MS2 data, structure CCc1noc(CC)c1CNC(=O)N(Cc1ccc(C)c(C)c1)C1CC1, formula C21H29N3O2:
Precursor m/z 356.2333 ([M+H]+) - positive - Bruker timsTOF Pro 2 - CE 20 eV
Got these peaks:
Low abundance [up to 5%]: [356.2337 [C21H30N3O2+]]
Less abundant [5 to 30%]: [126.0925 [C7H12NO+], 176.1445 [C12H18N+], 231.1502 [C14H19N2O+]]
Abundant [over 30%]: [119.0863 [C9H11+]]
CCS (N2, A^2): 186.2
